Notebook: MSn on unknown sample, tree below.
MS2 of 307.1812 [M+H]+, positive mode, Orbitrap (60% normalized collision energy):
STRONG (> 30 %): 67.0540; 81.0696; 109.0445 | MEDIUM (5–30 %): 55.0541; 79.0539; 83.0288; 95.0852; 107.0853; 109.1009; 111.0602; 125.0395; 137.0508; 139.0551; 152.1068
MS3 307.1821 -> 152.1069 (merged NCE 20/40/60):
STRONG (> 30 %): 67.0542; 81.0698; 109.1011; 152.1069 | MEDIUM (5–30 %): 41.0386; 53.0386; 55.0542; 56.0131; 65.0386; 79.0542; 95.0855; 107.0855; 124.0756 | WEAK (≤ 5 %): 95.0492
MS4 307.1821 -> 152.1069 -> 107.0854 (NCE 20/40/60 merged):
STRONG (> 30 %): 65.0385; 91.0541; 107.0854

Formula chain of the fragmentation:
C17H24FN2O2+ -(C8H10FNO)-> C9H14NO+ -(CH3NO)-> C8H11+
Formula	C17H23FN2O2
Smiles	COc1ccc(F)cc1CNC(=O)N1CCC2(CCC2)CC1
